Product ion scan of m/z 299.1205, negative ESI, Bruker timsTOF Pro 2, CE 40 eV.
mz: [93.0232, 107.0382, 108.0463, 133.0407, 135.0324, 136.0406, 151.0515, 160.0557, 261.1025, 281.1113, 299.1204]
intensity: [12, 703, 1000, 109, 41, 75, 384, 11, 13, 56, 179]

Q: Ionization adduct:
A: [M-H]-
Q: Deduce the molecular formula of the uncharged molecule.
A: C17H17FN2O2
Q: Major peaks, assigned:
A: 281.1113 C17H14FN2O-; 151.0515 C7H7N2O2-; 136.0406 C7H6NO2-; 133.0407 C7H5N2O-; 107.0382 C6H5NO-
Q: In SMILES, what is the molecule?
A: Cc1cc(=O)c(C(=O)N2Cc3cc(F)ccc3CC2C)c[nH]1
Q: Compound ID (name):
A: 5-(7-fluoro-3-methyl-1,2,3,4-tetrahydroisoquinoline-2-carbonyl)-2-methyl-1,4-dihydropyridin-4-one
